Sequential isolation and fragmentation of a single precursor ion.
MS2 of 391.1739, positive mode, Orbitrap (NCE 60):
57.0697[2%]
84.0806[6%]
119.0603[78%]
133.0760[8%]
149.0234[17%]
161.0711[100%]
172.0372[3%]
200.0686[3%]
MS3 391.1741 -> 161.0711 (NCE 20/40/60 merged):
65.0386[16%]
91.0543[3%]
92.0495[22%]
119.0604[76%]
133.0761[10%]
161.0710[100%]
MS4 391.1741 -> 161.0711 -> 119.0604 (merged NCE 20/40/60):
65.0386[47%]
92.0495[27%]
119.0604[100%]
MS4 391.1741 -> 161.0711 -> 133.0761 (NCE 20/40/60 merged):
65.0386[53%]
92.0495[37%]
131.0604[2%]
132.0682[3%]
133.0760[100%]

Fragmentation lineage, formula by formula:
C20H22F3N4O+ -(C11H13F3N2)-> C9H9N2O+ -(C2H2O)-> C7H7N2+
C20H22F3N4O+ -(C11H13F3N2)-> C9H9N2O+ -(CO)-> C8H9N2+
Adduct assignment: [M+H]+
Candidate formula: C20H21F3N4O
Which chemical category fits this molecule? Diazinanes / Piperazines
Identify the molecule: Flibanserin
Compound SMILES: O=c1[nH]c2ccccc2n1CCN1CCN(c2cccc(C(F)(F)F)c2)CC1
